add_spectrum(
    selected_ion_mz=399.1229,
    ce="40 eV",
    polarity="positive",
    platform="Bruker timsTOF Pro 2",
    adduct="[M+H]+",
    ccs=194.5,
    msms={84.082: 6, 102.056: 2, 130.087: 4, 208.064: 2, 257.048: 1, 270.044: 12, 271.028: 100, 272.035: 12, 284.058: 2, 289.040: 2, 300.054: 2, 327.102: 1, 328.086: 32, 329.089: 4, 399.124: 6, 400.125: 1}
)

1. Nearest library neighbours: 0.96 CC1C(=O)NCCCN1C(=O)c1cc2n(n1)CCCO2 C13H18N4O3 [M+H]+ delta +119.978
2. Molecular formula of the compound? C20H19ClN4O3
3. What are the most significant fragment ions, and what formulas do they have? 328.086 C17H15ClN3O2+, 270.044 C14H9ClN3O+, 84.082 C5H10N+
4. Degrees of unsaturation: 13
5. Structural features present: amide, lactam, benzene ring, furan, pyrazole, aryl chloride
6. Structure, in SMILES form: C1CCN(C(=O)c2cc(-c3ccco3)n(-c3ccc(Cl)cc3)n2)C(C)C(=O)N1
7. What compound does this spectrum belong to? 4-[1-(4-chlorophenyl)-5-(furan-2-yl)-1H-pyrazole-3-carbonyl]-3-methyl-1,4-diazepan-2-one
